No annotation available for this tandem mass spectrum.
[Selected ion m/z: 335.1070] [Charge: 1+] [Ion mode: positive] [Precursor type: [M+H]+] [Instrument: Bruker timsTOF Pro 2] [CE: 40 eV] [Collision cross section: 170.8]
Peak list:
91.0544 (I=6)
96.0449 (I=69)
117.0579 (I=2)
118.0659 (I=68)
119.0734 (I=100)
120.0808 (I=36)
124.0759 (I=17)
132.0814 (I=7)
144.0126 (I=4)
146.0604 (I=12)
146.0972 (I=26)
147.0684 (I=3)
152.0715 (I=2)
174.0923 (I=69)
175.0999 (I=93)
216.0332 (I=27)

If [M+H]+ is correct, the neutral compound is 335.1070 - 1.0073 = 334.0997 Da.
Mass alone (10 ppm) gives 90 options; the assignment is C16H18N2O4S, error +3.0 ppm, RDBE 9.
Identify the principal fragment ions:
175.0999 C11H13NO+, loss of C5H6NO3S
174.0923 C11H12NO+, loss of C5H7NO3S
119.0734 C8H9N+, loss of C8H10NO4S
118.0659 C8H8N+, loss of C8H11NO4S
96.0449 C5H6NO+, loss of C11H13NO3S
We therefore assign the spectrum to Cc1cc(CS(=O)(=O)C(C)C(=O)N2CCc3ccccc32)no1, a compound of formula C16H18N2O4S.
